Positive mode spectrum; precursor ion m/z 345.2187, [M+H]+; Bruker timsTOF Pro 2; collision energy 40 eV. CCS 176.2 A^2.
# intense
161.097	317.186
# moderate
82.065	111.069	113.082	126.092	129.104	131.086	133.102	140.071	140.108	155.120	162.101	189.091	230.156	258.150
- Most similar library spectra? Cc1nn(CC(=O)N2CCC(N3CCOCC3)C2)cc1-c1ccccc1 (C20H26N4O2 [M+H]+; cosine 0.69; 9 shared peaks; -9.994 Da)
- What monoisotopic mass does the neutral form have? 344.2100
- what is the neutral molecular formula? C20H28N2O3
- What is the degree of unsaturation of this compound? 8
- Annotation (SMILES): O=C(COc1ccc2c(c1)CCCC2)N1CCC(N2CCOCC2)C1
- Compound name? 1-[3-(morpholin-4-yl)pyrrolidin-1-yl]-2-(5,6,7,8-tetrahydronaphthalen-2-yloxy)ethan-1-one
